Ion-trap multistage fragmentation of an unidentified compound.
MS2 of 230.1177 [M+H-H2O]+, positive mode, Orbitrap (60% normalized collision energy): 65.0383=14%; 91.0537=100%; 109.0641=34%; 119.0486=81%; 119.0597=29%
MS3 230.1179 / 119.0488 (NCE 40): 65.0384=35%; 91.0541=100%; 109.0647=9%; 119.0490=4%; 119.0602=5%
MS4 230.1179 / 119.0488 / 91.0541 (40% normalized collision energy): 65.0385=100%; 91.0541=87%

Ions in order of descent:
C14H16NO2+, minus C6H9NO gives C8H7O+, minus CO gives C7H7+
1. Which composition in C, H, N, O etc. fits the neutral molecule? C14H17NO3
2. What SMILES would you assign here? c1cc(C)ccc1C(=O)N1CCCC(C(=O)O)C1
3. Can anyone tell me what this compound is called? 1-(4-methylbenzoyl)piperidine-3-carboxylic acid
